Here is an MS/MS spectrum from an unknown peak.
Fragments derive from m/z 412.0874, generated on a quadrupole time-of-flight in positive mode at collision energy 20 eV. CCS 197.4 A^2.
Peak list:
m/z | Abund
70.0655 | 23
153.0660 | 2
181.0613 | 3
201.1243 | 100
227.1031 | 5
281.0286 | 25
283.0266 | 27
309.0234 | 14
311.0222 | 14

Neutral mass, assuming [M+H]+: 412.0874 - 1.0073 = 411.0801 Da.
Allowing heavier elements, C17H22BrN3O4 fits at +1.8 ppm (RDBE 8).
Peak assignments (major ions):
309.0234 C13H14BrN2O2+, loss of C4H9NO2
281.0286 C12H14BrN2O+, loss of C5H9NO3
227.1031 C10H15N2O4+, loss of C7H8BrN
201.1243 C9H17N2O3+, loss of C8H6BrNO
181.0613 C8H9N2O3+, loss of C9H14BrNO
70.0655 C4H8N+, loss of C13H15BrN2O4; pyrrolinium (proline/pyrrolidine immonium)
Fragments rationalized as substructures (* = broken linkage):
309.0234 *C(=O)C1CCCN1C(=O)NCc1cccc(Br)c1
281.0286 *C1CCCN1C(=O)NCc1cccc(Br)c1
227.1031 *C(=O)N1CCCC1C(=O)NCC(=O)OCC
201.1243 *N1CCCC1C(=O)NCC(=O)OCC
Name: ethyl 2-{[(2S)-1-{[(3-bromophenyl)methyl]carbamoyl}pyrrolidin-2-yl]formamido}acetate; Formula: C17H22BrN3O4; SMILES: CCOC(=O)CNC(=O)C1CCCN1C(=O)NCc1cccc(Br)c1
